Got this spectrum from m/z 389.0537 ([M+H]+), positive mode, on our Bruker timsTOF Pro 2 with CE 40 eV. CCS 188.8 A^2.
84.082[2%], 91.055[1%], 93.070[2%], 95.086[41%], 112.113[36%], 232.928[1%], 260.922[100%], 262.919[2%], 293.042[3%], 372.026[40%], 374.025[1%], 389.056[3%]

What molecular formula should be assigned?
C15H21BrN2O3S
Assigned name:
1-[1-(4-bromo-3-methanesulfonylbenzoyl)piperidin-2-yl]ethan-1-amine
Give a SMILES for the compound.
CC(N)C1CCCCN1C(=O)c1ccc(Br)c(S(C)(=O)=O)c1
